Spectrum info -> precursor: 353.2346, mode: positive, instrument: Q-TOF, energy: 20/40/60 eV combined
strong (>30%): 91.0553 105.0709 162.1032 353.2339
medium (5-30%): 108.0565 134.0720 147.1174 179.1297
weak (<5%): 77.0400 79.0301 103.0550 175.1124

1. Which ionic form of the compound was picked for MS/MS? [M+H]+
2. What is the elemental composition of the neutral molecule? C21H28N4O
3. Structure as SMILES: CC(C)C(Cc1ccccc1)C(=O)NC1CCN(c2ncccn2)CC1
